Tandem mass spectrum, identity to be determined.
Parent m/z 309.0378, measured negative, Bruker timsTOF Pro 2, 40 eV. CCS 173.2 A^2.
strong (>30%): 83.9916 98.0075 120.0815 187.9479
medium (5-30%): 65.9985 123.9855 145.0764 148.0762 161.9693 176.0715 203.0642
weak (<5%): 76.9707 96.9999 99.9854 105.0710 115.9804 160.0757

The [M-H]- assignment implies a neutral mass of 309.0378 + 1.0073 = 310.0451 Da.
10 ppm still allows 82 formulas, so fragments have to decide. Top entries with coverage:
C13H12ClFN4S -1.4 ppm, 95%
C13H14N2O3S2 +1.6 ppm, 100%
C10H15FN2O4S2 -2.1 ppm, 100%
Coverage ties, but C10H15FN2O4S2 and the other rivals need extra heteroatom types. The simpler C13H14N2O3S2 is right (+1.6 ppm; RDBE 8).
How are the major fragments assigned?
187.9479 C5H2NO3S2-, loss of C8H11N
161.9693 C4H4NO2S2-, loss of C9H9NO
148.0762 C9H10NO-, loss of C4H3NO2S2
120.0815 C8H10N-, loss of C5H3NO3S2
83.9916 C3H2NS-, loss of C10H11NO3S
The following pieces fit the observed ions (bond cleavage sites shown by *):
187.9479 *C(=O)CS(=O)(=O)c1nccs1
161.9693 *CS(=O)(=O)c1nccs1
148.0762 *C(=O)Nc1cc(C)cc(C)c1
120.0815 *Nc1cc(C)cc(C)c1
Candidate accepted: Cc1cc(C)cc(NC(=O)CS(=O)(=O)c2nccs2)c1, C13H14N2O3S2.
